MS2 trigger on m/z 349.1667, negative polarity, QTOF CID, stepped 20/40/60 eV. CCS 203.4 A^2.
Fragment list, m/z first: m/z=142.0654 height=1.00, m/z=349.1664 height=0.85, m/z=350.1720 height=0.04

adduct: [M-H]-
formula: C20H22N4O2
precursor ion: C20H21N4O2-
smiles: O=C(NC1CC(Cn2cccn2)CC1O)c1c[nH]cc1-c1ccccc1
